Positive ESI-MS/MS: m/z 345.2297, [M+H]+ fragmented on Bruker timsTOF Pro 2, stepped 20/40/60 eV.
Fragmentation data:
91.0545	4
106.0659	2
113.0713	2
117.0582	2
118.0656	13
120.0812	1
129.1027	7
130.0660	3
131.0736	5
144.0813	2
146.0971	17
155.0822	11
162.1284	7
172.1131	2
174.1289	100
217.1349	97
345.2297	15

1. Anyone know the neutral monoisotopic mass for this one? 344.2212
2. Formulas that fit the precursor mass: C12H28N10S (+1.5 ppm), C19H28N4O2 (+3.5 ppm), C14H29ClN8 (+6.0 ppm); 21 CHNOPSFCl formulas within 10 ppm
3. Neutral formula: C19H28N4O2
4. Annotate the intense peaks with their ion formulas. 217.1349 C13H17N2O+; 174.1289 C12H16N+; 162.1284 C11H16N+; 155.0822 C7H11N2O2+; 146.0971 C10H12N+; 131.0736 C9H9N+; 129.1027 C6H13N2O+; 118.0656 C8H8N+
5. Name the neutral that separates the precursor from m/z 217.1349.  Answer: C6H12N2O
6. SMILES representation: CC(=O)NC1CCN(C(=O)NCc2ccccc2N2CCCCC2)C1
